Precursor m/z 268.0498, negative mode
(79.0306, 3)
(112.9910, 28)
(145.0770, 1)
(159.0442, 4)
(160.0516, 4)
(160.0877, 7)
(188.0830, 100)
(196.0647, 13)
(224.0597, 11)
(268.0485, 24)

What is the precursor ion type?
[M-H]-
State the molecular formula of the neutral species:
C11H12ClN3O3
Major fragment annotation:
224.0597 C10H11ClN3O-, 196.0647 C9H11ClN3-, 188.0830 C10H10N3O-, 160.0877 C9H10N3-, 160.0516 C8H6N3O-, 112.9910 C4H2ClN2-
Enter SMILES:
C1CCCC1(NC(=O)c1ncncc1Cl)C(=O)O
Which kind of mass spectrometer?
Bruker timsTOF Pro 2
Collision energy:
20 eV
Collision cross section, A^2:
161.4
